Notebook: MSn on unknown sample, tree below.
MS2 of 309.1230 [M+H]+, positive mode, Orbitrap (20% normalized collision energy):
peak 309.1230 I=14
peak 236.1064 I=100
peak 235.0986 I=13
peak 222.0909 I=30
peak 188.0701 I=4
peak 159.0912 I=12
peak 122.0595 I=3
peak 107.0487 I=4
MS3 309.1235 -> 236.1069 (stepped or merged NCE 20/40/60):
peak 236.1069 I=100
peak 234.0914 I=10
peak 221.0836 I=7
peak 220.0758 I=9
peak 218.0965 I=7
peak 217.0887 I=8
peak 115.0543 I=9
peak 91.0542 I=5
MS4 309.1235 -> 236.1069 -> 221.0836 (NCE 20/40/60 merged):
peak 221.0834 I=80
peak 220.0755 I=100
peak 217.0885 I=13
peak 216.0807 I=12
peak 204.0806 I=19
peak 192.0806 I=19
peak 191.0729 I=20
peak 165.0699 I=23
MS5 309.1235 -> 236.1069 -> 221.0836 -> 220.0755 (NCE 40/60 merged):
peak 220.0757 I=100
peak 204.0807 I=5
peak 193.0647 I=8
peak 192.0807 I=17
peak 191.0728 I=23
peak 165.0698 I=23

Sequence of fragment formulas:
C18H17N2O3+ -(C2H3NO2)-> C16H14NO+ -(CH3)-> C15H11NO+ -(H)-> C15H10NO+
What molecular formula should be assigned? C18H16N2O3
State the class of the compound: Alkaloids and derivatives / Harmala alkaloids
Structure, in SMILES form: O=C(O)C1Cc2c([nH]c3ccccc23)C(c2ccc(O)cc2)N1
